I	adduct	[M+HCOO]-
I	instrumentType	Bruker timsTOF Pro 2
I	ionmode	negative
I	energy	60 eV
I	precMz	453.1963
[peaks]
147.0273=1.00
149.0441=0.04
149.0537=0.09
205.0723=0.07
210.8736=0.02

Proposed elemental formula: C23H28N4OS
Which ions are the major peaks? 149.0441 C9H9S-; 147.0273 C9H7S-
Name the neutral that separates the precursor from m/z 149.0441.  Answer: C15H20N4O3
Deduced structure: C1CC(CNC(=O)NC(C)c2sc3ccccc3c2C)CCN1c1ccncc1
